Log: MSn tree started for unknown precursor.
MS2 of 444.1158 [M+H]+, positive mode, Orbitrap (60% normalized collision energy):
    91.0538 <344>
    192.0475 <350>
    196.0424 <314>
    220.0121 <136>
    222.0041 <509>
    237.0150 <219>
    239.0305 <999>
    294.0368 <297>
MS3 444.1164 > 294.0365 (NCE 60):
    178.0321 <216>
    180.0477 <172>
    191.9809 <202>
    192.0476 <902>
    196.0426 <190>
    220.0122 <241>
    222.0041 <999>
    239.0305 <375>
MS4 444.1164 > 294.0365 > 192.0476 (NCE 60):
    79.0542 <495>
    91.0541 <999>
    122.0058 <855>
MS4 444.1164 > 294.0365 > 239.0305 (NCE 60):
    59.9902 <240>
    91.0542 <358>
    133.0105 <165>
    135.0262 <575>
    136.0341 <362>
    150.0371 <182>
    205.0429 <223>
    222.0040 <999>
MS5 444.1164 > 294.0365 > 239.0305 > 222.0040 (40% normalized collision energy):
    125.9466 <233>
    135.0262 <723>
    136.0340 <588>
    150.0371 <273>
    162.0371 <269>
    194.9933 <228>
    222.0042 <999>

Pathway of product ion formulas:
C20H22N5O3S2+ -(C8H10N2O)-> C12H12N3O2S2+ -(C2HNO)-> C10H11N2OS2+ -(H3N)-> C10H8NOS2+
Question: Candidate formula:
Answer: C20H21N5O3S2
Question: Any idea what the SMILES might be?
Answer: Nn1c(SCC(=O)NC(=O)NCc2ccccc2)nc2sc3c(c2c1=O)CCCC3
